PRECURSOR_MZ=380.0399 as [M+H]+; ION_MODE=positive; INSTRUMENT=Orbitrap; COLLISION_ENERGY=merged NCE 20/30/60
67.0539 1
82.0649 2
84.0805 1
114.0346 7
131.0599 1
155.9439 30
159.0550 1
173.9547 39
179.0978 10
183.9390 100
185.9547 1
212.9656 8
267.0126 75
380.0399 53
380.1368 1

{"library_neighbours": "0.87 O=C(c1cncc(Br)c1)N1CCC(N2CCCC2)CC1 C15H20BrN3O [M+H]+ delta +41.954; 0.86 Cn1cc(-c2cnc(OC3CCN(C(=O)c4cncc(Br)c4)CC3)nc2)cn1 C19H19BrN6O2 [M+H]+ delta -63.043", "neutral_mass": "379.0332", "formula": "C16H15BrFN3O2", "groups": "amide, pyridine, pyrrolidine, aryl fluoride, aryl bromide", "smiles": "O=C(c1cncc(Br)c1)N1CCC(COc2ccc(F)cn2)C1"}
